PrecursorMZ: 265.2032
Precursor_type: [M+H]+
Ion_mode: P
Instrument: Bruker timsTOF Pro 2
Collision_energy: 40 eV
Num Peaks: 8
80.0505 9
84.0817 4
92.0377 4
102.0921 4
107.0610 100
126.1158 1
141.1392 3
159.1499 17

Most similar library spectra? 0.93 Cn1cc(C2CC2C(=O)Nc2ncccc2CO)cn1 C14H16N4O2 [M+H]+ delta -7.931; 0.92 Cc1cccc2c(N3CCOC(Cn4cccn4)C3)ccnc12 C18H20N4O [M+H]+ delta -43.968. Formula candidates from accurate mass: C11H25FN4O2 (-0.9 ppm), C14H24N4O (+3.5 ppm), C13H29ClN2O (-3.5 ppm), C13H28O5 (+8.5 ppm), C7H21FN10 (+9.3 ppm); 7 CHNOPSFCl formulas within 10 ppm. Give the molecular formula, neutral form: C14H24N4O. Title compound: 1-{4-[(6-aminopyridin-3-yl)methyl]-2-methylpiperazin-1-yl}propan-2-ol. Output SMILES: CC(O)CN1CCN(Cc2ccc(N)nc2)CC1C.
